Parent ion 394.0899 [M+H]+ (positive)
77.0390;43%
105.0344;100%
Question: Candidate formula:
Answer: C17H19N3O4S2
Question: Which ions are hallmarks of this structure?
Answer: 105.0344 = benzoyl, 77.0390 = phenyl
Question: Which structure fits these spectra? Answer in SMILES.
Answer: CC1(NC(=O)Cc2csc(NC(=O)c3ccccc3)n2)CCS(=O)(=O)C1
Question: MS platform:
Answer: Bruker timsTOF Pro 2
Question: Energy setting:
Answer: 60 eV
Question: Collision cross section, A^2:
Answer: 187.0
